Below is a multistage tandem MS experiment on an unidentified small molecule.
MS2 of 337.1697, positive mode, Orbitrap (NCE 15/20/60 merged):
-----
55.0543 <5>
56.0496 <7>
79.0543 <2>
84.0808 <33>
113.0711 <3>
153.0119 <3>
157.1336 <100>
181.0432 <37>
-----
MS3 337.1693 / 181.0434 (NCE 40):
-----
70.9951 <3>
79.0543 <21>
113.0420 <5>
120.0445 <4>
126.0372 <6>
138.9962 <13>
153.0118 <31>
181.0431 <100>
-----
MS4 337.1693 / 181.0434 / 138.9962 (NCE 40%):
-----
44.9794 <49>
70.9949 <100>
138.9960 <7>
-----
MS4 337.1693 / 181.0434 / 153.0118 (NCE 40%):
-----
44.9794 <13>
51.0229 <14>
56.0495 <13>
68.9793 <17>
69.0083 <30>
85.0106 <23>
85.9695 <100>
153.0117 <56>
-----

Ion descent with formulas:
C16H25N4O2S+, minus C8H16N2O gives C8H9N2OS+, minus C3H6 gives C5H3N2OS+
C16H25N4O2S+, minus C8H16N2O gives C8H9N2OS+, minus C2H4 gives C6H5N2OS+
Q: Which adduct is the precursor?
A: [M+H]+
Q: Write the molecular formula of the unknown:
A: C16H24N4O2S
Q: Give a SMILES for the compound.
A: CC(=O)N(C)C1CCN(C(=O)Nc2nc3c(s2)CCCC3)CC1
